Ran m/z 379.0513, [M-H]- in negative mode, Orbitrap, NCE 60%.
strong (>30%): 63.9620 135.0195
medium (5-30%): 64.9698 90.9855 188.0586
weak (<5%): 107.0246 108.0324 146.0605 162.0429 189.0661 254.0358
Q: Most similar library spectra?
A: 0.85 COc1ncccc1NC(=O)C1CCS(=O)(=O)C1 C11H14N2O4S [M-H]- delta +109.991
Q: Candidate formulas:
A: C15H13FN4O5S (-1.3 ppm), C12H19F3O6S2 (+2.8 ppm), C17H17ClN2O4S (-3.1 ppm), C13H27Cl2O2PS2 (+4.9 ppm); 95 CHNOPSFCl formulas within 5 ppm
Q: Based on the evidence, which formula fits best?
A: C17H17ClN2O4S
Q: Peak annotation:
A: 135.0195 C6H3N2O2-; 90.9855 C2H3O2S-; 63.9620 O2S-
Q: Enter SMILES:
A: O=C(Nc1ccc(=O)n(Cc2ccccc2Cl)c1)C1CCS(=O)(=O)C1
